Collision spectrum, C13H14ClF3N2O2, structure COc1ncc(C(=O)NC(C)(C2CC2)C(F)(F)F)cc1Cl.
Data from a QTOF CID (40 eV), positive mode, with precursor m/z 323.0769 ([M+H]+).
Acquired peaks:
strong (>30%): 155.9854 [C6H3ClNO2+] 170.0006 [C7H5ClNO2+] 187.0275 [C7H8ClN2O2+]
medium (5-30%): 97.0449 [C6H6F+] 117.0512 [C6H7F2+] 142.0058 [C6H5ClNO+] 143.0132 144.0208 [C6H7ClNO+] 323.0773 [C13H15ClF3N2O2+]
CCS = 172.6
